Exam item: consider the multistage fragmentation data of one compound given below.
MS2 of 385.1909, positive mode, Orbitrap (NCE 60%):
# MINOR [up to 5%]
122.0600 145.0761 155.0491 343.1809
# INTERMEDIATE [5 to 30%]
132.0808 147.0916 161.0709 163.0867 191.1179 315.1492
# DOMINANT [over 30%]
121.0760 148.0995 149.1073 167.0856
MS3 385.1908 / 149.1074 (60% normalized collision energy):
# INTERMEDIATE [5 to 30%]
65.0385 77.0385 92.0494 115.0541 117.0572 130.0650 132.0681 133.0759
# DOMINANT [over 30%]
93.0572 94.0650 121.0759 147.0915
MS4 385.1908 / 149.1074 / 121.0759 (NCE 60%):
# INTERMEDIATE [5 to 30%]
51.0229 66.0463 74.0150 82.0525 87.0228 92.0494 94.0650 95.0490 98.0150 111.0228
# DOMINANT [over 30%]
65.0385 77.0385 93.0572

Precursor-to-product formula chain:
C25H25N2O2+, minus C16H12O2 gives C9H13N2+, minus C2H4 gives C7H9N2+
1. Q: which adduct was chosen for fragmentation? [M+H]+
2. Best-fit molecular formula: C25H24N2O2
3. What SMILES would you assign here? c1cccc(-c2ccc(CC(=O)Nc3ccc4c(c3)CCCN4C(C)=O)cc2)c1
